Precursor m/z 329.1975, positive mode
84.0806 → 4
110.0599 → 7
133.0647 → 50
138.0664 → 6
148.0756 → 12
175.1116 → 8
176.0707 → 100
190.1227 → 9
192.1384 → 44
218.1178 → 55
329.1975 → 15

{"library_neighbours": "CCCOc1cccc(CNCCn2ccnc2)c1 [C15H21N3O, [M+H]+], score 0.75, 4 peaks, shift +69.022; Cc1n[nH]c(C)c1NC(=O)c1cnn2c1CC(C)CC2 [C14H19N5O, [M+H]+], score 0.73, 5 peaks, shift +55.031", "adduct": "[M+H]+", "neutral_mass": "328.1899", "candidate_formulas": "C18H24N4O2 (+0.9 ppm), C13H27F3N4S (-1.9 ppm), C13H25ClN8 (+3.5 ppm); 16 CHNOPSFCl formulas within 5 ppm", "formula": "C18H24N4O2", "precursor_ion": "C18H25N4O2+", "fragments": "218.1178 C13H16NO2+; 192.1384 C12H18NO+; 190.1227 C12H16NO+; 176.0707 C10H10NO2+; 175.1116 C12H15O+; 148.0756 C9H10NO+; 138.0664 C6H8N3O+; 133.0647 C9H9O+", "rdbe": "9", "smiles": "CCCOc1ccc2c(c1)CCN(C(=O)Cc1cn(CC)nn1)C2", "instrument": "Orbitrap ID-X", "collision_energy": "30% (normalized)"}
